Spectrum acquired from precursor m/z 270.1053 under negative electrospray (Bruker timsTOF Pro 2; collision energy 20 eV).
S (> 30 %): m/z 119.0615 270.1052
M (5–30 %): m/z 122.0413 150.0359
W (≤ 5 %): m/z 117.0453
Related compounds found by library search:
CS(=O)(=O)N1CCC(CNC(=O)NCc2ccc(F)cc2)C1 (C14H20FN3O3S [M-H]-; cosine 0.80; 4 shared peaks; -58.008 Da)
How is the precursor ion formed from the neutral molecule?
[M-H]-
Top-ranked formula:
C15H14FN3O
Assigned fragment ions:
150.0359 C8H5FNO-, 122.0413 C7H5FN-, 119.0615 C7H7N2-
Structure, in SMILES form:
O=C(NCc1ccc(F)cc1)c1cncnc1C1CC1
